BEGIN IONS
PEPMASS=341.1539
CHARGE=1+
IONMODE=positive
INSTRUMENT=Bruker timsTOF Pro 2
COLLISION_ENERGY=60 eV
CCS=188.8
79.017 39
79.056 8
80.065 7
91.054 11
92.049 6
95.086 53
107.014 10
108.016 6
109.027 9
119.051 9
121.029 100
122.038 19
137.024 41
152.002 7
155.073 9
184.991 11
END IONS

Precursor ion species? [M+H]+. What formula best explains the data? C16H24N2O4S. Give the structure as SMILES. O1COc2cc(S(=O)(=O)NC3CCC(CN(C)C)CC3)ccc21.
